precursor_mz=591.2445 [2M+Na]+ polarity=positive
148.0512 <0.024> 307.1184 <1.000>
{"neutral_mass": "284.1273", "formula": "C15H16N4O2", "rdbe": "10", "smiles": "Cn1ccc(-c2noc(-c3noc4c3CCCCC4)n2)c1", "instrument": "Bruker timsTOF Pro 2", "collision_energy": "stepped 20/40/60 eV", "ccs": "239.3"}
